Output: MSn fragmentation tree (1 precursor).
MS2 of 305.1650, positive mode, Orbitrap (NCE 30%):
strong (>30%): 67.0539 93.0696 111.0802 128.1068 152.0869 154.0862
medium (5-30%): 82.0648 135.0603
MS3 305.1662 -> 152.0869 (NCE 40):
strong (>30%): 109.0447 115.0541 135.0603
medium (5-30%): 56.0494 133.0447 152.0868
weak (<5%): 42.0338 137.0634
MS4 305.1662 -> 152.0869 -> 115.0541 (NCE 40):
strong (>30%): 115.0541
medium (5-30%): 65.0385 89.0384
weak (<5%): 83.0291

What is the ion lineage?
C17H22FN2O2+ -(C8H11NO2)-> C9H11FN+ -(FH4N)-> C9H7+
What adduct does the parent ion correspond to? [M+H]+. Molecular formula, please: C17H21FN2O2. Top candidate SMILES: c1cc(F)cc(C2CC2NC(=O)N2C3CCC2C(CO)C3)c1. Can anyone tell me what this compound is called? N-[2-(3-fluorophenyl)cyclopropyl]-2-(hydroxymethyl)-7-azabicyclo[2.2.1]heptane-7-carboxamide.
